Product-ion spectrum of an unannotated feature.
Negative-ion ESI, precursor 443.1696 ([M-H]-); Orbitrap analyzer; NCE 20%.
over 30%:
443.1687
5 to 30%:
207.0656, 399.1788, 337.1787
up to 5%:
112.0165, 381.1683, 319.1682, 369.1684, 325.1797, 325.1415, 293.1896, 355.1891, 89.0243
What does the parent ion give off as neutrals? CO2 (carbon dioxide) to 399.1788
Which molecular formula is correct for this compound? C24H28O8
Structure, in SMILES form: C12C3OC(=O)C1(C)CC1=C(CO)C4=C(CC(=O)C1(C)C2C(=O)C(C)O3)C(C)(C)OC(=O)C4
Name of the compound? Purpurogenolide E
